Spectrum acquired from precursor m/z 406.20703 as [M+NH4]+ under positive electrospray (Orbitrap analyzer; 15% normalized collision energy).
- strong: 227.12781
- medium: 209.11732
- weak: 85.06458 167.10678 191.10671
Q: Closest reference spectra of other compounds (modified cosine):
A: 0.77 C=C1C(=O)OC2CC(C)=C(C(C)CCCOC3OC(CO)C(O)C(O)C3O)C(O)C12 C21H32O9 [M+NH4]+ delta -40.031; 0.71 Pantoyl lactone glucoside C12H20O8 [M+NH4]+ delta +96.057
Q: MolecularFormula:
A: C18H28O9
Q: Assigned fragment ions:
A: 227.12781 C12H19O4+, 209.11732 C12H17O3+, 191.10671 C12H15O2+, 85.06458 C5H9O+
Q: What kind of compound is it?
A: Fatty acyl glycosides
Q: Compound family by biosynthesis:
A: Fatty acids; Fatty acyl glycosides; Fatty acyl glycosides of mono- and disaccharides
Q: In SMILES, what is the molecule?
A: O=C(O)CC1CCC(=O)C1CC=CCCOC1OC(CO)C(O)C(O)C1O
